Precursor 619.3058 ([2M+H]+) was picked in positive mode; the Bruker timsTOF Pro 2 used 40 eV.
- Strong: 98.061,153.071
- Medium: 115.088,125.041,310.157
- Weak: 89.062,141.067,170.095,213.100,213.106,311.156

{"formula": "C15H20FN3O3", "fragments": "153.071 C9H10FO+; 115.088 C5H11N2O+; 98.061 C5H8NO+", "rdbe": "7", "smiles": "CCOc1ccc(CNC(=O)NC2CC(=O)N(C)C2)cc1F", "name": "1-[(4-ethoxy-3-fluorophenyl)methyl]-3-[(3S)-1-methyl-5-oxopyrrolidin-3-yl]urea"}
